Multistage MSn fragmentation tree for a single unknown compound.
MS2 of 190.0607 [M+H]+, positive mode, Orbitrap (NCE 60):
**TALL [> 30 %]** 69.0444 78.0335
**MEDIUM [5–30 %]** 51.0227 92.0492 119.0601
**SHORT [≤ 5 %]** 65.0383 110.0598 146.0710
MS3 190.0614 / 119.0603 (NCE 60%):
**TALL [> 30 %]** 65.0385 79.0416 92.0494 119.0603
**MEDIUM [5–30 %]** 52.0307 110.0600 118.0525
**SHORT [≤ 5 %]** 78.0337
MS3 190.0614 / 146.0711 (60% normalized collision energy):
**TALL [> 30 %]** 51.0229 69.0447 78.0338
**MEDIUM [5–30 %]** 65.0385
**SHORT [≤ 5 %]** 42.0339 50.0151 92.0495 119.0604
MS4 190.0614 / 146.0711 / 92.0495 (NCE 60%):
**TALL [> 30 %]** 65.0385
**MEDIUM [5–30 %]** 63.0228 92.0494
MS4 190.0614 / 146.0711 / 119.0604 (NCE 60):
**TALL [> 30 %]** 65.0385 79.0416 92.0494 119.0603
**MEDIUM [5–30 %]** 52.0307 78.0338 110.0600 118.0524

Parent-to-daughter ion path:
C9H8N3O2+, minus CO2 gives C8H8N3+, minus C2H2N2 gives C6H6N+
C9H8N3O2+, minus CO2 gives C8H8N3+, minus CHN gives C7H7N2+
{"formula": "C9H7N3O2", "smiles": "O=C(O)c1cc(-n2ccnc2)ccn1"}
